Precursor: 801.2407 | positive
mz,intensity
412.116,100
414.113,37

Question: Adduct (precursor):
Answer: [2M+Na]+
Question: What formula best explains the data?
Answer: C18H20ClN5O3
Question: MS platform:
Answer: Bruker timsTOF Pro 2
Question: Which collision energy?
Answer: 40 eV
Question: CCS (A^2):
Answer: 266.6
